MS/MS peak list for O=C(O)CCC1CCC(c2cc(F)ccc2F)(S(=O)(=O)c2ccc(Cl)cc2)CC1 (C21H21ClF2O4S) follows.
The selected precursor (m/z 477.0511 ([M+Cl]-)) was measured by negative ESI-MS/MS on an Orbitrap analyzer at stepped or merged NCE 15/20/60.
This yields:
- Major, over 30%: 441.0725 [C21H20ClF2O4S-]
- Moderate, 5 to 30%: 477.0493, 174.9620, 111.0003 [C6H4Cl-]
